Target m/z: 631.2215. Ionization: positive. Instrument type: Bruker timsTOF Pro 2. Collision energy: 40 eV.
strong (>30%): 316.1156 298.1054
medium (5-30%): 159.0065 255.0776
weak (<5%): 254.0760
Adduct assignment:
[2M+H]+
Top-ranked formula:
C15H16F3NO3
Determine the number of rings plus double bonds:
7
Enter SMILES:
O=C(O)CC1CCCN(C(=O)c2cc(F)c(F)c(F)c2)CC1
